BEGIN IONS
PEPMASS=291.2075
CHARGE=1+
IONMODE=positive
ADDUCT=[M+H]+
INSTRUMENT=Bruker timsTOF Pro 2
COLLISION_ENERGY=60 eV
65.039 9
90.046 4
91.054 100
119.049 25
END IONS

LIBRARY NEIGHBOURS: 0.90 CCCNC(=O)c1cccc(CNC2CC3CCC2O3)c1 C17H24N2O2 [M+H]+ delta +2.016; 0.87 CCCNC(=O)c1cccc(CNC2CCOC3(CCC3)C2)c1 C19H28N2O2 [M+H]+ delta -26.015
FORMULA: C17H26N2O2
FRAGMENTS: 119.049 C8H7O+, 91.054 C7H7+, 90.046 C7H6+, 65.039 C5H5+
SMILES: CCC(NCc1cccc(C(=O)N(C)C)c1)C1CCCO1
